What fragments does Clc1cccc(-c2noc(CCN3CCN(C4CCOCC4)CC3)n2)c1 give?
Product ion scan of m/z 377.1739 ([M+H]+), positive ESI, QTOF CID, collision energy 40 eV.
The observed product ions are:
83.0494  2 C5H7O+
96.0810  3 C6H10N+
98.0844  14 C5H10N2+
111.0925  5 C6H11N2+
139.1237  3 C8H15N2+
140.1074  3 C8H14NO+
153.1392  4 C9H17N2+
183.1498  100 C10H19N2O+
CCS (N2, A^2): 189.4
